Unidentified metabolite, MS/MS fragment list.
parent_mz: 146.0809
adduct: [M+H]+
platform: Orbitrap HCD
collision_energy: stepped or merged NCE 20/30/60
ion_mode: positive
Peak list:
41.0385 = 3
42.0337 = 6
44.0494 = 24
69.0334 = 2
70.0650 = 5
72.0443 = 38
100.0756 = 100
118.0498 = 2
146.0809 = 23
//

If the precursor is [M+H]+, then M = 146.0809 - 1.0073 = 145.0736 Da.
No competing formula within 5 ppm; C6H11NO3 fits at -1.9 ppm with RDBE 2.
MS2 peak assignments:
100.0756 C5H10NO+, loss of formic acid (or H2O + CO) (CH2O2)
72.0443 C3H6NO+, loss of C3H6O2 (methyl acetate or propionic acid)
70.0650 C4H8N+, loss of C2H4O3
44.0494 C2H6N+, loss of C4H6O3
42.0337 C2H4N+, loss of C4H8O3
The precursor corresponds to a C6H11NO3 species with structure CNC1(C(=O)O)CCOC1.
